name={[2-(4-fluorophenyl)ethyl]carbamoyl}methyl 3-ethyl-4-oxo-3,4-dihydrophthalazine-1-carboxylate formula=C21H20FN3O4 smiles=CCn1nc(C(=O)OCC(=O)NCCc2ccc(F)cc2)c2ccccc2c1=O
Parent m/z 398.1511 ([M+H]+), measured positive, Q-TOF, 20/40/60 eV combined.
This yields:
90.0339 <7%>; 102.0344 <14%>; 117.0453 <6%>; 123.0605 <6%> (C8H8F+); 130.0293 <79%> (C8H4NO+); 145.0398 <28%> (C8H5N2O+); 173.0349 <22%> (C9H5N2O2+); 173.0722 <16%>; 175.0872 <4%>; 201.0660 <100%> (C11H9N2O2+); 219.0777 <17%>; 398.1512 <46%> (C21H21FN3O4+)
